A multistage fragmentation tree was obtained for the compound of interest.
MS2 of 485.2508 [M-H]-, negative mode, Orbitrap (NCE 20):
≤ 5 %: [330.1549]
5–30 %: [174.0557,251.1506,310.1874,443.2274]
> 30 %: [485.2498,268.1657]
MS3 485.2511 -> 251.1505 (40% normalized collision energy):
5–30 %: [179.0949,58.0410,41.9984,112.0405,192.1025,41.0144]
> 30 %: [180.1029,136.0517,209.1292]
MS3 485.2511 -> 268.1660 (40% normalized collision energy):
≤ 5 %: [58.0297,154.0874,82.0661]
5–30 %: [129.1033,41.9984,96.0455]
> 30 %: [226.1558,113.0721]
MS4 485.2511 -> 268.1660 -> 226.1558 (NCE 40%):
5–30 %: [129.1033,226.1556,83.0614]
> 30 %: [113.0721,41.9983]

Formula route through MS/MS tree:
C24H33N6O5- -(C12H14N2O3)-> C12H19N4O2-
C24H33N6O5- -(C11H11N3O2)-> C13H22N3O3- -(C2H2O)-> C11H20N3O2-
Formula	C24H34N6O5
Smiles	CC(=O)NC(CC(C)C)C(=O)NC(CCCN=C(N)N)C(=O)Nc1ccc2c(C)cc(=O)oc2c1
Name	Ac-Leu-Arg-AMC
